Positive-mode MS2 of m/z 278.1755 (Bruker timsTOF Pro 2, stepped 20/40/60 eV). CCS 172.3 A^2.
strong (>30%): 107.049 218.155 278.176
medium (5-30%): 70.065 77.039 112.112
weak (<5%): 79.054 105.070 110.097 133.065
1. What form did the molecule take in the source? [M+H]+
2. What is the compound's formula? C16H23NO3
3. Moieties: carboxylic acid, phenol, tertiary amine, benzene ring, piperidine
4. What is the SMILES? O=C(O)CCN1CCC(CCc2ccc(O)cc2)CC1
